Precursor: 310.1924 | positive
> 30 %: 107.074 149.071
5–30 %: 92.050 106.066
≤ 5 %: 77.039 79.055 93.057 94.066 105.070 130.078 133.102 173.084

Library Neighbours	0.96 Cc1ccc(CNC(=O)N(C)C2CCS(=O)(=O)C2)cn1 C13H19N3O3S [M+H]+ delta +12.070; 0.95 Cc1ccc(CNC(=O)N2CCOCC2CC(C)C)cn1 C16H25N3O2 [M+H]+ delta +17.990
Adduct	[M+H]+
Neutral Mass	309.1841
Formula	C19H23N3O
Fragments	149.071 C8H9N2O+; 107.074 C7H9N+; 106.066 C7H8N+; 92.050 C6H6N+
Smiles	Cc1cc(C)c2c(c1)CCN(C(=O)NCc1ccc(C)nc1)C2
Name	6,8-dimethyl-N-[(6-methylpyridin-3-yl)methyl]-1,2,3,4-tetrahydroisoquinoline-2-carboxamide
Instrument	Bruker timsTOF Pro 2
Collision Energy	60 eV
Ccs	180.0
